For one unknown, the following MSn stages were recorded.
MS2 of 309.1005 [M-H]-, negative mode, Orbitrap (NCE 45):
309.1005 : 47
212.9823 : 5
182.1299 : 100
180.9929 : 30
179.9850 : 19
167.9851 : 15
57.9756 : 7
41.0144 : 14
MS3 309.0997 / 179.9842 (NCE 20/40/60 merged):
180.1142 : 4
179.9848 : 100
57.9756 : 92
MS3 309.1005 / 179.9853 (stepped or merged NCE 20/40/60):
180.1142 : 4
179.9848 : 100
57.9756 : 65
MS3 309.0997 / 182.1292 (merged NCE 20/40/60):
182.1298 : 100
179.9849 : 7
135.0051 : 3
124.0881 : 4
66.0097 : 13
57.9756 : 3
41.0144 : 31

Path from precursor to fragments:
C11H16F3N4OS-, minus C7H15NO gives C4HF3N3S-
C11H16F3N4OS-, minus C7H15NO gives C4HF3N3S-
Formula	C11H17F3N4OS
Smiles	CC1(C)CN(CCNc2nc(C(F)(F)F)ns2)CCO1
